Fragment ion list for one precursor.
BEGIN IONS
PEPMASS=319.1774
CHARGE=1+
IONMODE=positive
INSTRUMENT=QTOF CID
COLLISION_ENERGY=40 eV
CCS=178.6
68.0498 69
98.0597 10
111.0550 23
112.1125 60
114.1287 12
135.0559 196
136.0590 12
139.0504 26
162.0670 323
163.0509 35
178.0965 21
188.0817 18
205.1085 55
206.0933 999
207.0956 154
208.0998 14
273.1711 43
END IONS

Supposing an [M+H]+ ion, M works out to 319.1774 - 1.0073 = 318.1701 Da.
Got 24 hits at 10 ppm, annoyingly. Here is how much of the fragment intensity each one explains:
C14H27N2O4P -2.3 ppm, 77%
C16H22N4O3 +2.9 ppm, 92%
C12H26F3N2O2P +5.4 ppm, 81%
C9H19FN10O2 +7.8 ppm, 75%
Final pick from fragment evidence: C16H22N4O3, at +2.9 ppm, RDBE 8.
How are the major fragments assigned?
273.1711 C15H21N4O+, loss of CH2O2
206.0933 C10H12N3O2+, loss of C6H11NO
205.1085 C10H13N4O+, loss of C6H10O2
163.0509 C8H7N2O2+, loss of C8H16N2O
162.0670 C8H8N3O+, loss of C8H15NO2
135.0559 C7H7N2O+, loss of C9H16N2O2
112.1125 C7H14N+, loss of C9H9N3O3
68.0498 C4H6N+, loss of C12H17N3O3
The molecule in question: 2-cyclopropyl-6-[2-(2-methylpropyl)-3-oxopiperazine-1-carbonyl]-3,4-dihydropyrimidin-4-one (C16H22N4O3), SMILES CC(C)CC1C(=O)NCCN1C(=O)c1cc(=O)[nH]c(C2CC2)n1.
